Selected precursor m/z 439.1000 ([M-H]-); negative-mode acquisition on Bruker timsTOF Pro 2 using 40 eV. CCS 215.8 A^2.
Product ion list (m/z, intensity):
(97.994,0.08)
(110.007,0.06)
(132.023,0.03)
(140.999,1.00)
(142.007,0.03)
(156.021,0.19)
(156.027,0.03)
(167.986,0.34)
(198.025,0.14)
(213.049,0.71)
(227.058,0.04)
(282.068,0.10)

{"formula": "C22H21ClN4O2S", "smiles": "n1c(-c2ccccc2)c(CN(C)CC(=O)Nc2cc(Cl)ccc2OC)n2ccsc12"}
